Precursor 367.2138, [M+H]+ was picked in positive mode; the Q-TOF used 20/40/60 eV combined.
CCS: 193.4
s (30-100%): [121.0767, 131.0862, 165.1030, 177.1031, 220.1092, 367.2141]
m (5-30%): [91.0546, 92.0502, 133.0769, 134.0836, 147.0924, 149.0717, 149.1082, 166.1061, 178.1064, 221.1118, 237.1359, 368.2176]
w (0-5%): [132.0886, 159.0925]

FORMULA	C21H26N4O2
SMILES	C(NC(=O)NC1CCCc2ccccc21)c1cccnc1N1CCOCC1
